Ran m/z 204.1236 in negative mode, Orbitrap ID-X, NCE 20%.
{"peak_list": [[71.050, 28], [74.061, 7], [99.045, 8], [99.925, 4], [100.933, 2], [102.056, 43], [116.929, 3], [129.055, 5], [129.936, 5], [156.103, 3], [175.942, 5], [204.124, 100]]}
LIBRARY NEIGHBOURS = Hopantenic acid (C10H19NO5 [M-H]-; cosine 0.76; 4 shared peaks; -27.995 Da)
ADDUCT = [M-H]-
NEUTRAL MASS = 205.1314
FORMULA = C9H19NO4
FRAGMENTS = 129.055 C6H9O3-, 102.056 C4H8NO2-, 99.045 C5H7O2-, 74.061 C3H8NO-, 71.050 C4H7O-
CLASS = Fatty amides
SMILES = CC(C)(CO)C(O)C(=O)NCCCO
